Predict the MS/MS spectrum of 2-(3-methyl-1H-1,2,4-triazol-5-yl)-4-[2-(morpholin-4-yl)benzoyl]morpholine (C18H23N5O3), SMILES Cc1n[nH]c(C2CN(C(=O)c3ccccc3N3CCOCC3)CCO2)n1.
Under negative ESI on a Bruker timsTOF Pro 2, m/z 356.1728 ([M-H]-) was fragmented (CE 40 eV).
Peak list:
s (> 30 %): m/z 93.035,96.057 [C4H6N3-],118.066 [C8H8N-],124.051 [C5H6N3O-]
m (5–30 %): m/z 108.057 [C5H6N3-],137.083 [C6H9N4-],149.082 [C7H9N4-],158.061 [C10H8NO-],167.093 [C7H11N4O-],206.082 [C11H12NO3-],239.094 [C13H11N4O-],312.147 [C16H18N5O2-],356.174 [C18H22N5O3-]
w (≤ 5 %): m/z 122.035 [C5H4N3O-],122.059,132.045 [C8H6NO-],149.046 [C6H5N4O-],180.066,186.055 [C11H8NO2-],198.068
